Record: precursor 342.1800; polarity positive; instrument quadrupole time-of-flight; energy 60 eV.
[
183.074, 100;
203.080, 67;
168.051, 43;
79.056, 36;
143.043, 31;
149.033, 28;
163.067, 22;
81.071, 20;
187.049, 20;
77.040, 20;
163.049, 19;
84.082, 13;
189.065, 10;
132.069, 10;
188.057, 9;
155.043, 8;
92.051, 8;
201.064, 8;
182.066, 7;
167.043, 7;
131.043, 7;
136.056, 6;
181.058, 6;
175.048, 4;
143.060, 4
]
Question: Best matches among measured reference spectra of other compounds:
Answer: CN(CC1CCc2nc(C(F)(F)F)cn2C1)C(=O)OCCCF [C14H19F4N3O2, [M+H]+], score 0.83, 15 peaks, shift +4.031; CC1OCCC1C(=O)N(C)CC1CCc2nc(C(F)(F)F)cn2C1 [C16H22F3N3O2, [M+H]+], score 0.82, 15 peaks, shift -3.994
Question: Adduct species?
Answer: [M+H]+
Question: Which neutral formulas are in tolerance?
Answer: C14H32ClN3S2 (+0.3 ppm), C17H22F3N3O (+3.6 ppm), C7H20F5N9O (+4.8 ppm); 39 CHNOPSFCl formulas within 10 ppm
Question: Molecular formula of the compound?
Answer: C17H22F3N3O
Question: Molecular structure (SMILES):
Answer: FC(F)(F)c1cn2c(n1)CCC(CN(C)C(=O)CCCCC#C)C2
